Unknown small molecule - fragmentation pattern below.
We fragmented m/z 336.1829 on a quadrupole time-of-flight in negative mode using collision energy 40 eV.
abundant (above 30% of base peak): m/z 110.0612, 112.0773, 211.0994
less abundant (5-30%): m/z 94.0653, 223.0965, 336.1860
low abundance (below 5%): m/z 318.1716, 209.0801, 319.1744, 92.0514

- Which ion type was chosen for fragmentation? [M-H]-
- what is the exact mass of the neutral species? 337.1903
- State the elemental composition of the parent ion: C19H22N5O-
- Major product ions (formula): 211.0994 C12H11N4-; 112.0773 C6H10NO-; 110.0612 C6H8NO-
- Which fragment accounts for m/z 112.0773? C6H10NO-
- Product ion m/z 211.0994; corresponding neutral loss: C7H11NO
- Deduce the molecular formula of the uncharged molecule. C19H23N5O
- DBE: 11
- Identify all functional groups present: amide, aniline nitrogen, pyridine, pyrimidine
- What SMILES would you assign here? NC(=O)C1(CNc2nc(-c3ccccn3)nc3c2CCC3)CCCC1
